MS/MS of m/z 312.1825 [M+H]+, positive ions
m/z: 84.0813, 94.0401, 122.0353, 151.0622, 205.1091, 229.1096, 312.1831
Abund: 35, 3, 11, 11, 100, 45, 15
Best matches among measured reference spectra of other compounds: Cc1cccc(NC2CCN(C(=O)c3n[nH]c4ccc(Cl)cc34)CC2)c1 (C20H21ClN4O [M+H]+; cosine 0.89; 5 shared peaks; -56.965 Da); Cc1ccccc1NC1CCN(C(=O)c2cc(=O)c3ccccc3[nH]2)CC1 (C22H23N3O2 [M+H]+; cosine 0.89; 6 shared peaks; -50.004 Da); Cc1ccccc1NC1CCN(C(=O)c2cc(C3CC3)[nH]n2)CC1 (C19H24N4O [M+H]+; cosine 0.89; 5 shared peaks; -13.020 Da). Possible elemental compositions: C17H21N5O (+2.0 ppm), C15H26N3O2P (-3.3 ppm), C9H25N7O3S (+4.1 ppm); 21 CHNOPSFCl formulas within 10 ppm. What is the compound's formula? C17H21N5O. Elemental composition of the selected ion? C17H22N5O+. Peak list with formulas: 205.1091 C10H13N4O+; 151.0622 C6H7N4O+; 122.0353 C5H4N3O+; 94.0401 C4H4N3+; 84.0813 C5H10N+. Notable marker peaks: 84.0813 = tetrahydropyridinium (piperidine type). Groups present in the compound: amide, aniline nitrogen, benzene ring, piperidine. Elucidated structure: Cc1ccc(NC2CCN(C(=O)c3nccnc3N)CC2)cc1. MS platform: Bruker timsTOF Pro 2. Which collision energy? 20 eV. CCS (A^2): 174.1.
